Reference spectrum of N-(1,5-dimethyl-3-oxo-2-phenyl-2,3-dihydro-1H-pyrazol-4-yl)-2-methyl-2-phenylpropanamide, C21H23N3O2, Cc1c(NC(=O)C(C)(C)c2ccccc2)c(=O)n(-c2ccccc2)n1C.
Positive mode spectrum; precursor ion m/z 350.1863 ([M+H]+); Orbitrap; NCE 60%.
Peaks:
56.0491(38) "C3H6N+",83.0599(8) "C4H7N2+",91.0538(75),104.0490(4),119.0851(100) "C9H11+",159.0914(3) "C10H11N2+",186.1025(3) "C11H12N3+",214.0975(44) "C12H12N3O+"
